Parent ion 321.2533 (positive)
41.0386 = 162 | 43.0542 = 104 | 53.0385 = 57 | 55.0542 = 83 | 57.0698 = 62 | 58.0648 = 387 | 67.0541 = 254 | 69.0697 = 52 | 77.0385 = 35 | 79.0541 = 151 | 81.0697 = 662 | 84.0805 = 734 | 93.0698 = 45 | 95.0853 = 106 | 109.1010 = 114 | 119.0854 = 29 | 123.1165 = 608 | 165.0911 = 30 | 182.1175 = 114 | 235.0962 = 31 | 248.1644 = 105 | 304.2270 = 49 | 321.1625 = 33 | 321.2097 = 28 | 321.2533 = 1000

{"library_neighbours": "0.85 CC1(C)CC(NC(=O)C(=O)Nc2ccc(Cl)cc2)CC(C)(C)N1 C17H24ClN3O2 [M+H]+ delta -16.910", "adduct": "[M+H]+", "formula": "C19H32N2O2", "diagnostic_ions": "84.0805 = tetrahydropyridinium (piperidine type)", "smiles": "CC1(C)CC(NC(=O)C2CC3CCCC(C2)C3=O)CC(C)(C)N1", "instrument": "Orbitrap ID-X, MSn scans merged into one pseudo-MS2", "collision_energy": "NCE 20/40/45/60 merged"}
